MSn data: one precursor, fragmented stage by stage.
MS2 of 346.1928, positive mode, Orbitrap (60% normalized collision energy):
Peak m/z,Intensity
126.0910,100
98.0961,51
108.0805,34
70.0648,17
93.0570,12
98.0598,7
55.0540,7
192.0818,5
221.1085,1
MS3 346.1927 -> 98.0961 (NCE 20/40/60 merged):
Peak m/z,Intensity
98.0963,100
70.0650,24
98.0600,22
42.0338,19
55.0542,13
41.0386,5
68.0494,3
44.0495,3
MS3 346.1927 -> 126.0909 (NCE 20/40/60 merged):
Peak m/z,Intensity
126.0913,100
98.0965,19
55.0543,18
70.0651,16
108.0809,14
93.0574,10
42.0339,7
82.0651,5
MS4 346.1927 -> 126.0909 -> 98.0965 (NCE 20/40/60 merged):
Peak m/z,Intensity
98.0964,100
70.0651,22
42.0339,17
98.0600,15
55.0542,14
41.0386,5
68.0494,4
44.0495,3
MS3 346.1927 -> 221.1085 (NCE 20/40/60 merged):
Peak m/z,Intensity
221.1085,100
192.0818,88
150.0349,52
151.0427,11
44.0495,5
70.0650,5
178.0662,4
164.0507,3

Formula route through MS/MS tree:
C19H25FN3O2+ -(C13H13FN2O2)-> C6H12N+
C19H25FN3O2+ -(C12H13FN2O)-> C7H12NO+ -(CO)-> C6H12N+
C19H25FN3O2+ -(C7H11NO)-> C12H14FN2O+
{"adduct": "[M+H]+", "formula": "C19H24FN3O2", "smiles": "CN1CCC(C(=O)N2CCCC(c3nc4ccc(F)cc4o3)C2)CC1"}
